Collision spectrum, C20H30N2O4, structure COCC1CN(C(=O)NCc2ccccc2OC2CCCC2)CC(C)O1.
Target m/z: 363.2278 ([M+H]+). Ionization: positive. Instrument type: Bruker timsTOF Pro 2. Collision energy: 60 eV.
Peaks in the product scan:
107.050(100.0)[C7H7O+] 77.039(34.9)[C6H5+] 79.054(24.0)[C6H7+] 70.065(6.9)[C4H8N+] 114.092(6.1)[C6H12NO+] 146.118(3.7)[C7H16NO2+] 72.081(2.6)[C4H10N+] 128.071(2.4)[C6H10NO2+]
